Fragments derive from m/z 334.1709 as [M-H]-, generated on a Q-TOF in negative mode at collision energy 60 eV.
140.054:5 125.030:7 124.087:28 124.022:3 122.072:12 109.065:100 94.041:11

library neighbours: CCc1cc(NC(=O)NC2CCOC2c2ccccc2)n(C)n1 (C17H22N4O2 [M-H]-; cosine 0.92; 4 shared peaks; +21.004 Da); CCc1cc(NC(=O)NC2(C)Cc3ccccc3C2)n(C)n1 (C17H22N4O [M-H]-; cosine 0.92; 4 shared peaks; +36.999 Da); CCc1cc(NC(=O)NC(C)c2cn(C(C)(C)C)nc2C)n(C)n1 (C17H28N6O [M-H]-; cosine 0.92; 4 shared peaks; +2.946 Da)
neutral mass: 335.1780
formula: C16H25N5OS
fragments: 140.054 C7H10NS-; 125.030 C6H7NS-; 124.087 C6H10N3-; 122.072 C6H8N3-; 94.041 C4H4N3-
groups: urea; pyrazole; thiazole
smiles: c1sc(C(C)NC(=O)Nc2cc(CC)nn2C)nc1C(C)(C)C
